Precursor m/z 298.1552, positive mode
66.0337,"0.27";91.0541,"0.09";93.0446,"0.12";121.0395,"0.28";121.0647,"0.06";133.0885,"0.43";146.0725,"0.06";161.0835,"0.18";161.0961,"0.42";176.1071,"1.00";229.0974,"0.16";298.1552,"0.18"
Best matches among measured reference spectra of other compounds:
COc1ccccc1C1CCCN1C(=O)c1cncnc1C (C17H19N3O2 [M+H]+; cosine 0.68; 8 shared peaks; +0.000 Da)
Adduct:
[M+H]+
So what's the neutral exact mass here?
297.1477
Formulas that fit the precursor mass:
C17H19N3O2 (+0.7 ppm), C10H19N9S (-1.6 ppm), C14H23ClF3N (+2.7 ppm); 11 CHNOPSFCl formulas within 5 ppm
State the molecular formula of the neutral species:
C17H19N3O2
MS2 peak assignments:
176.1071 C11H14NO+, 161.0961 C11H13O+, 133.0885 C9H11N+, 121.0395 C6H5N2O+, 66.0337 C4H4N+
Rings/DBs:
10
Predicted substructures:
amide; methoxy; benzene ring; pyrrolidine; pyrimidine
Can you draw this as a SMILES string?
COc1ccc(C2CCCN2C(=O)c2cncnc2C)cc1
Instrument:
Orbitrap ID-X, MSn scans merged into one pseudo-MS2
Which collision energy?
stepped or merged NCE 20/30/40/60
